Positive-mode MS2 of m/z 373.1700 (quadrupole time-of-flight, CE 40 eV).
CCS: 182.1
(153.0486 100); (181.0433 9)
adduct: [M+H]+
formula: C19H24N4O2S
precursor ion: C19H25N4O2S+
fragments: 181.0433 C8H9N2OS+, 153.0486 C7H9N2S+
groups: amide; benzene ring; pyrrolidine; thiazole
smiles: CN(C)C(=O)C(Cc1ccccc1)NC(=O)C1CCCN1c1nccs1
